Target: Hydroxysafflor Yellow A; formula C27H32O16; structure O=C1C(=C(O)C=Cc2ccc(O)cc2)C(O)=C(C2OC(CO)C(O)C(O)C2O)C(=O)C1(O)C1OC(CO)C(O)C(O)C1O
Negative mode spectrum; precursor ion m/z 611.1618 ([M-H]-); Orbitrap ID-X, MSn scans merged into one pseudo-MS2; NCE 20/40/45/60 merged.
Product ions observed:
65.0032: 40 C4HO- | 110.0010: 30 C5H2O3- | 119.0502: 100 C8H7O- | 136.9879: 33 C6HO4- | 207.0507: 75 C7H11O7- | 286.0481: 32 C15H10O6- | 287.0560: 69 C15H11O6- | 313.0716: 56 C17H13O6-
